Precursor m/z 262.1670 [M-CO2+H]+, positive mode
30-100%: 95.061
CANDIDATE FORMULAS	C14H19N5O3 (+2.5 ppm), C9H19F4N5O2 (+6.8 ppm), C14H22ClF2N3 (+8.3 ppm); 18 CHNOPSFCl formulas within 10 ppm
FORMULA	C14H19N5O3
FRAGMENTS	95.061 C5H7N2+
SMILES	Cc1nn(C)cc1CC(=O)NC1COCC1Oc1cn[nH]c1
INSTRUMENT	Bruker timsTOF Pro 2
COLLISION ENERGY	60 eV
CCS	166.7
